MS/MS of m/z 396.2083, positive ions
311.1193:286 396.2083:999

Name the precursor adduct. [M+H]+
What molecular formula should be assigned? C23H26FN3O2
Neutral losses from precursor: C5H11N (piperidine) to 311.1193
Which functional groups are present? amide, tertiary amine, benzene ring, piperidine, aryl fluoride
Elucidated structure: O=C(NCCN1CCCCC1)c1ccc2c(c1)N(C(=O)c1ccc(F)cc1)CC2
MS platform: Orbitrap ID-X
Which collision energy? NCE 20%
